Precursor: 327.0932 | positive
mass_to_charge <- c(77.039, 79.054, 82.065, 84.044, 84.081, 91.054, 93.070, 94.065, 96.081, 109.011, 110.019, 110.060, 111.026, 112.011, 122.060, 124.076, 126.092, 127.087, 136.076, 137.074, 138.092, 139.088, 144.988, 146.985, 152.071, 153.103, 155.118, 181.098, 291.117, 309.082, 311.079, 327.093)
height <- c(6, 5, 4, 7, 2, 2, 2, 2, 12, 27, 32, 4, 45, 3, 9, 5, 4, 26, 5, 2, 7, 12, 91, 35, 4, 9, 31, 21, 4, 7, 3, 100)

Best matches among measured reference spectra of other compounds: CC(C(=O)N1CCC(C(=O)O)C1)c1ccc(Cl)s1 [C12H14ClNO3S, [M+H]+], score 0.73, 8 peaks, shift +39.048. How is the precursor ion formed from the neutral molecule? [M+H]+. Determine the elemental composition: C15H19ClN2O2S. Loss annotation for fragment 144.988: C9H14N2O2. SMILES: C1N(C(=O)C(C)c2ccc(Cl)s2)CCCC12CNC(=O)C2. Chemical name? 7-[2-(5-chlorothiophen-2-yl)propanoyl]-2,7-diazaspiro[4.5]decan-3-one. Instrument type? Bruker timsTOF Pro 2. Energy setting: 20/40/60 eV combined. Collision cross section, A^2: 171.9.
